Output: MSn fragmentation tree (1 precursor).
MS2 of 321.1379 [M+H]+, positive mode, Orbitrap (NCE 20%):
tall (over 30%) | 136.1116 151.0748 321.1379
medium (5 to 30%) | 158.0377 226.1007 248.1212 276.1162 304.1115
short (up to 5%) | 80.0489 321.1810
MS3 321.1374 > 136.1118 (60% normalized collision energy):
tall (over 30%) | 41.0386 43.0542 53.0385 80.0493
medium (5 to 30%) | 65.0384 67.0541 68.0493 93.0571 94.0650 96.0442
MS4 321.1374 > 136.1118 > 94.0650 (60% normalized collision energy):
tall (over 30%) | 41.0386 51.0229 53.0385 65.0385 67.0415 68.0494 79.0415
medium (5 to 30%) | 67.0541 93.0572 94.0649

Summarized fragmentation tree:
C15H21N4O2S+ -(C6H7N3O2S)-> C9H14N+ -(C3H6)-> C6H8N+
Question: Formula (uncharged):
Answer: C15H20N4O2S
Question: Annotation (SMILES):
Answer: c1(CC(N)=O)csc(NC(=O)C(CC(C)C)n2cccc2)n1
